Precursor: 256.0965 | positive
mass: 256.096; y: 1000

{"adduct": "[M+H]+", "formula": "C15H13NO3", "rdbe": "10", "instrument": "Orbitrap ID-X", "collision_energy": "NCE 20%"}
